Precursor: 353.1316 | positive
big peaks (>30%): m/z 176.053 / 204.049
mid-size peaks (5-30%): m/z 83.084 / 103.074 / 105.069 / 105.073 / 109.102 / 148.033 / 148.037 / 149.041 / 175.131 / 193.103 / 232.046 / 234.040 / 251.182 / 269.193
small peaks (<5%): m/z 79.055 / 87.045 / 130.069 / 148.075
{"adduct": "[M+H]+", "candidate_formulas": "C20H20N2O2S (-0.6 ppm), C13H22F5O3P (+4.7 ppm), C14H25ClN2O4S (+5.6 ppm); 89 CHNOPSFCl formulas within 10 ppm", "formula": "C20H20N2O2S", "fragments": "204.049 C11H10NOS+, 176.053 C10H10NS+, 148.075 C9H10NO+, 105.069 C8H9+, 79.055 C6H7+", "smiles": "Cc1ccc(-c2csc(=O)n2CC(=O)Nc2ccc(C)cc2C)cc1", "instrument": "Bruker timsTOF Pro 2", "collision_energy": "stepped 20/40/60 eV", "ccs": "185.1"}
